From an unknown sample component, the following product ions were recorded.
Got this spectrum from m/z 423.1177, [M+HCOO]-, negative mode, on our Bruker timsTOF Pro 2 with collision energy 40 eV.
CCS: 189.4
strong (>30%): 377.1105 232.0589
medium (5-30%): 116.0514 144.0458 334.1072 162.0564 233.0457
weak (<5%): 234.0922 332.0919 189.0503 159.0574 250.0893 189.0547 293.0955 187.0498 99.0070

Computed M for [M+HCOO]-: 423.1177 - 44.9982 = 378.1195
Mass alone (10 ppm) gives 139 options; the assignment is C19H17F3N2O3, error +1.0 ppm, RDBE 11.
Fragments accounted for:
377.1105 C19H16F3N2O3-, loss of formic acid from the adduct (CH2O2)
334.1072 C18H15F3NO2-, loss of C2H3NO3
234.0922 C16H12NO-, loss of C4H6F3NO4
232.0589 C10H9F3NO2-, loss of C10H9NO3
162.0564 C9H8NO2-, loss of C11H10F3NO3
144.0458 C9H6NO-, loss of C11H12F3NO4
Everything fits NC(=O)C1Cc2ccccc2N1C(=O)c1ccc(COCC(F)(F)F)cc1, a C19H17F3N2O3 molecule.
